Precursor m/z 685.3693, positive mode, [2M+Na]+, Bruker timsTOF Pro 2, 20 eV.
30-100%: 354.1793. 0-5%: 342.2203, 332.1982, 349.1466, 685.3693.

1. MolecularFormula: C18H25N3O3
2. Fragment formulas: 354.1793 C18H25N3NaO3+
